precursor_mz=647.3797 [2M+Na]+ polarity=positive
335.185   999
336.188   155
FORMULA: C18H24N4O
INSTRUMENT: Bruker timsTOF Pro 2
COLLISION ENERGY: 40 eV
CCS: 267.3
